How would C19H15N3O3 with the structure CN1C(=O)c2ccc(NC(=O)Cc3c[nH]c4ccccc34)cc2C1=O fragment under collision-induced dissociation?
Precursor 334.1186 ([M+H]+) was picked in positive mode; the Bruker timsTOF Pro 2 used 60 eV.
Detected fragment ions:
77.0389 10
103.0550 27
117.0574 5
128.0501 5
130.0658 100
CCS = 185.8
